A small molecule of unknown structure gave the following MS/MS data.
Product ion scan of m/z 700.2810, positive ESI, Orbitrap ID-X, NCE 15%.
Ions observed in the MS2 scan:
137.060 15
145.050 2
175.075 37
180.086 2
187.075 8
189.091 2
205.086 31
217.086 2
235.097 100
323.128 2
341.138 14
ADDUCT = [M+NH4]+
FORMULA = C32H42O16
CLASS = Lignans, neolignans and related compounds / Lignan glycosides
NP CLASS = Shikimates and Phenylpropanoids; Lignans
SMILES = COc1cc(C2OCC3C(c4ccc(OC5OC(CO)C(O)C(O)C5O)c(OC)c4)OCC23)ccc1OC1OC(CO)C(O)C(O)C1O
NAME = Pinoresinol diglucoside
